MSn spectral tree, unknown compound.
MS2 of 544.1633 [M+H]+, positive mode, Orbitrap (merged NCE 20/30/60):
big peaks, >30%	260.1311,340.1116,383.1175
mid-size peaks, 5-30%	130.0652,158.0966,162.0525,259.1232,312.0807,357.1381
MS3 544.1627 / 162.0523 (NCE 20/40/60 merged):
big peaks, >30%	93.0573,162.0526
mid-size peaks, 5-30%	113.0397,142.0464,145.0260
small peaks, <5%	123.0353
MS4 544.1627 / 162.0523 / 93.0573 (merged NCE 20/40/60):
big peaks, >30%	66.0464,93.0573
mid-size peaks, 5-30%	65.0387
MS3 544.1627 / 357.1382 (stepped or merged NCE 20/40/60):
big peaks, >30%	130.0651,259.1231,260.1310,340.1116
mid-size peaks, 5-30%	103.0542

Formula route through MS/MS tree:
C26H25F3N5O3S+, minus C19H18N4O3S gives C7H7F3N+, minus CF3 gives C6H7N+
C26H25F3N5O3S+, minus C8H4F3NO gives C18H21N4O2S+
Anyone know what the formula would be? C26H24F3N5O3S
In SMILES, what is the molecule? NS(=O)(=O)c1ccc(-n2nc(CCCNC(=O)Nc3ccc(C(F)(F)F)cc3)cc2-c2ccccc2)cc1
Title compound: PTUPB
